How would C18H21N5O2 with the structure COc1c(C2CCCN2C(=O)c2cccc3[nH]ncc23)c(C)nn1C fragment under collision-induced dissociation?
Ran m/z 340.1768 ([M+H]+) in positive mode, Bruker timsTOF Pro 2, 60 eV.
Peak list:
+++ [above 30% of base peak]: 90.034 [C6H4N+], 117.045 [C7H5N2+], 145.040 [C8H5N2O+]. ++ [5-30%]: 149.071 [C8H9N2O+]. + [below 5%]: 112.063.
